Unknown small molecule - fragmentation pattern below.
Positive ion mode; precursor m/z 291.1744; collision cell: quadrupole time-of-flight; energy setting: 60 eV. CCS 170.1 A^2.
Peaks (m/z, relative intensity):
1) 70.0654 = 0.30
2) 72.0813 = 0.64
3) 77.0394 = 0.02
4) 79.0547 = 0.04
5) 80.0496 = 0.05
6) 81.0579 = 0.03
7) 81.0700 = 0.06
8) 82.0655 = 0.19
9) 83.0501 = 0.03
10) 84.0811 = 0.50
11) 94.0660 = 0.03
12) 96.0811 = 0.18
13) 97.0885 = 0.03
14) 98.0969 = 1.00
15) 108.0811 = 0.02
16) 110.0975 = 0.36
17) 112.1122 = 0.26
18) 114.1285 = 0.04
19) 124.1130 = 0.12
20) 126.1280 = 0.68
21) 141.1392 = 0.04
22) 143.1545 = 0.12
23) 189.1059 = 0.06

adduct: [M+H]+
formula: C13H26N2O3S
smiles: CCN1CCCC(CNS(=O)(=O)C2CCOC2C)C1
